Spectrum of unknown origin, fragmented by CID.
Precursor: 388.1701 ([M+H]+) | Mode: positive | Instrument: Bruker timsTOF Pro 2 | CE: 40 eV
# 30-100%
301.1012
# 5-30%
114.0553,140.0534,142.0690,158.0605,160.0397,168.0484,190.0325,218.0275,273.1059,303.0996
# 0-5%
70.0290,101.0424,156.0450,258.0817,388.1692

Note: [M+H]+ assumed; M = 388.1701 - 1.0073 = 387.1628 Da.
Candidates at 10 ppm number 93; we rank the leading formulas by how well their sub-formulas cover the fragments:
C20H25N3O3S +3.0 ppm, 89%
C12H21N9O6 +3.5 ppm, 86%
C10H23F2N9O3S +4.0 ppm, 83%
C11H27FN7O3PS +2.7 ppm, 75%
Formula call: C20H25N3O3S | +3.0 ppm | RDBE 10
Interpretation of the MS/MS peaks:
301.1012 C16H17N2O2S+, loss of morpholine (C4H9NO)
273.1059 C15H17N2OS+, loss of C5H9NO2
168.0484 C8H10NOS+, loss of C12H16N2O2
160.0397 C9H6NO2+, loss of C11H20N2OS
158.0605 C10H8NO+, loss of C10H18N2O2S
156.0450 C10H6NO+, loss of C10H20N2O2S
142.0690 C7H12NS+, loss of C13H14N2O3
140.0534 C7H10NS+, loss of C13H16N2O3
114.0553 C5H8NO2+, loss of C15H18N2OS
Give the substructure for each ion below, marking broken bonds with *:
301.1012 *C(=O)c1cccc(NC(=O)c2cnc(C(C)(C)C)s2)c1C
273.1059 *c1cccc(NC(=O)c2cnc(C(C)(C)C)s2)c1C
168.0484 *C(=O)c1cnc(C(C)(C)C)s1
160.0397 *C(=O)Nc1cccc(C(*)=O)c1C
We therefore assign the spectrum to Cc1c(NC(=O)c2cnc(C(C)(C)C)s2)cccc1C(=O)N1CCOCC1, a compound of formula C20H25N3O3S.
